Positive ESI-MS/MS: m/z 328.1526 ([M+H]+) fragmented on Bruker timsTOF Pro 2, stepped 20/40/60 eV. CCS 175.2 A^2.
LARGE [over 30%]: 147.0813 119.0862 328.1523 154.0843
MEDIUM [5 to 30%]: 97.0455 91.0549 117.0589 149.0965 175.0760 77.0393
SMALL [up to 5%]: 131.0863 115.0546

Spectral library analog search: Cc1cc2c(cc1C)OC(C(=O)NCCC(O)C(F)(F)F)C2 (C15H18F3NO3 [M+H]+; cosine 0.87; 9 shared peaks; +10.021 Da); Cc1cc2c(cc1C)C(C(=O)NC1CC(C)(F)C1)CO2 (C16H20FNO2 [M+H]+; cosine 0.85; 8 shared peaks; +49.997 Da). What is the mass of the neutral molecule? 327.1446. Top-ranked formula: C17H20F3NO2. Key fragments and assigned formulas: 175.0760 C11H11O2+, 154.0843 C6H11F3N+, 149.0965 C10H13O+, 115.0546 C9H7+. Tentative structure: Cc1cc2c(cc1C)OC(C(=O)NCC1(C(F)(F)F)CCC1)C2.
